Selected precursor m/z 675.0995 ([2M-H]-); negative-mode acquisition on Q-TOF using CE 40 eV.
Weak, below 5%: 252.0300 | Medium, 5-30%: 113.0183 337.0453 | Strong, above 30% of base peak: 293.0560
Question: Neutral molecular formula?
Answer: C15H12F2N2O3S
Question: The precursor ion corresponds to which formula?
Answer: C30H23F4N4O6S2-
Question: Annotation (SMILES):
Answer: c1cc(F)cc(C2CC2C(=O)NCc2nc(C(=O)O)cs2)c1F
